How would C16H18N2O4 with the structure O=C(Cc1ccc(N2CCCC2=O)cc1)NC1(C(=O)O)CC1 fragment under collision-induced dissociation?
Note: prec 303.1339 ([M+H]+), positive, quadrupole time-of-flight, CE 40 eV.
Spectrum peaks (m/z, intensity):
above 30% of base peak: 174.0916
5-30%: 106.0656, 131.0860, 202.0867
below 5%: 146.0968
Ion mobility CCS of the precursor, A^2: 165.2
